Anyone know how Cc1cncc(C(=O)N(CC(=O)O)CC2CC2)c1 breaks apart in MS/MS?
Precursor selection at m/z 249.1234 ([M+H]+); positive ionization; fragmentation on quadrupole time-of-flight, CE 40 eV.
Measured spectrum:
[77.0386 2.1];
[92.0497 14.9];
[93.0573 28.1];
[94.0652 21.1];
[106.0657 5.2];
[120.0447 5.3];
[121.0763 13.8];
[122.0602 31.3];
[131.0603 5.0];
[134.0607 2.5];
[138.0552 12.2];
[148.0635 3.0];
[149.0714 100.0];
[151.0866 3.3];
[195.0767 5.4]
